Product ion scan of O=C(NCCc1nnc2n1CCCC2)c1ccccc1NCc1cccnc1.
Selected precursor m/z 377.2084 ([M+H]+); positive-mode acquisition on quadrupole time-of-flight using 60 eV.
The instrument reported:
mz = 150.1031 RelativeIntensity = 1.00
mz = 92.0499 RelativeIntensity = 0.90
mz = 138.1030 RelativeIntensity = 0.77
mz = 132.0449 RelativeIntensity = 0.74
mz = 211.0869 RelativeIntensity = 0.73
mz = 166.0657 RelativeIntensity = 0.29
mz = 167.1298 RelativeIntensity = 0.29
mz = 183.0923 RelativeIntensity = 0.25
Ion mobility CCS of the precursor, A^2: 185.5
